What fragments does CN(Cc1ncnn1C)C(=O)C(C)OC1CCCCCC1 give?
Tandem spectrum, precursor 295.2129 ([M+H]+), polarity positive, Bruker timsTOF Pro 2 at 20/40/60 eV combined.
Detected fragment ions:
m/z 84.0557=100.0(C3H6N3+)  127.0983=89.7(C5H11N4+)  199.1198=67.3(C8H15N4O2+)  97.1016=9.5(C7H13+)  295.2131=4.8(C15H27N4O2+)  153.1140=3.5(C7H13N4+)  96.0560=3.2(C4H6N3+)  181.1088=2.3(C8H13N4O+).
